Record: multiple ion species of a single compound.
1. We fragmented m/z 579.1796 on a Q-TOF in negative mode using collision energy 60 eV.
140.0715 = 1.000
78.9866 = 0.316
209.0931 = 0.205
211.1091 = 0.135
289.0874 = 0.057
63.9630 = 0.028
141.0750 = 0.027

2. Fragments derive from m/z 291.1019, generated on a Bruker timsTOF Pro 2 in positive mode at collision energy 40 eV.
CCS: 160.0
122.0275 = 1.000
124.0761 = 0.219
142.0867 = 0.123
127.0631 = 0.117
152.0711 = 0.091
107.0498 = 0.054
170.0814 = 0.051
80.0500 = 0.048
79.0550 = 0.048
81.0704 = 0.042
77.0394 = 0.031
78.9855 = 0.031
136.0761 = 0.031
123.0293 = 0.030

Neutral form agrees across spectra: 290.0934 from 579.1796 as [2M-H]-; 290.0946 from 291.1019 as [M+H]+.
- Neutral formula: C11H18N2O5S
- Give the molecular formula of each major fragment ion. from the [M+H]+ precursor, 152.0711 C8H10NO2+; 142.0867 C7H12NO2+; 127.0631 C6H9NO2+; 124.0761 C7H10NO+; 122.0275 C3H8NO2S+
- What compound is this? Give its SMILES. CN(CC(=O)N1C2CCC1C(C(=O)O)C2)S(C)(=O)=O
